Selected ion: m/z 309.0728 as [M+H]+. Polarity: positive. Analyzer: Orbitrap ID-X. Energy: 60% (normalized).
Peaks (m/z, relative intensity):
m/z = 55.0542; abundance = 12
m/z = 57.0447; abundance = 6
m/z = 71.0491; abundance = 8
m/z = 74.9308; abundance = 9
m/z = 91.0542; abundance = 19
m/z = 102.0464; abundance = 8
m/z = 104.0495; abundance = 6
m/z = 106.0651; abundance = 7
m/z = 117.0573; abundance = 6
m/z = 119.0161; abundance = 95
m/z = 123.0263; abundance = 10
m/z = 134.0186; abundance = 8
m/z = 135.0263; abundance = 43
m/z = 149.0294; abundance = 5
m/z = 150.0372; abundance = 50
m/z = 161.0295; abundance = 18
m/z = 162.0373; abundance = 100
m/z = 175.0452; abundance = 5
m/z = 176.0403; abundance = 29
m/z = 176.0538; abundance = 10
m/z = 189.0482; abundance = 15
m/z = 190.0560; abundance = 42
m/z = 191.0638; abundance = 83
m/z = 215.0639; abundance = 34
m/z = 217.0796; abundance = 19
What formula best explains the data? C14H16N2O2S2. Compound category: Organonitrogen compounds / Amines. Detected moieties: aniline nitrogen, benzene ring, thiazole. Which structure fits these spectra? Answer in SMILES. CN(c1nc(-c2ccccc2)cs1)C1CCS(=O)(=O)C1. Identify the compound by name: 3-[methyl(4-phenyl(1,3-thiazol-2-yl))amino]thiolane-1,1-dione.
